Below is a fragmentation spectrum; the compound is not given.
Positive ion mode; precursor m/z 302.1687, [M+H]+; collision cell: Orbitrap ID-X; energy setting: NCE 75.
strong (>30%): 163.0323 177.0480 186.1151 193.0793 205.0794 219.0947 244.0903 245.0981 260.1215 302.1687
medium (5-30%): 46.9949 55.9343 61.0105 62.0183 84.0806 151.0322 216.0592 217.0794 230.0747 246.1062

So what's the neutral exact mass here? 301.1613. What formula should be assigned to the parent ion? C17H24N3S+. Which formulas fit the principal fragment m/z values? 260.1215 C14H18N3S+; 244.0903 C13H14N3S+; 205.0794 C11H13N2S+; 177.0480 C9H9N2S+; 163.0323 C8H7N2S+. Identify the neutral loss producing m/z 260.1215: C3H6. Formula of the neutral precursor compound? C17H23N3S. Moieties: aniline nitrogen, piperidine, thiophene, pyrimidine. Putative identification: 2,7-dimethyl-4-(1-piperidinyl)-5,6,7,8-tetrahydro[1]benzothieno[2,3-d]pyrimidine. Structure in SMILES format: Cc1nc(N2CCCCC2)c2c3c(sc2n1)CC(C)CC3.
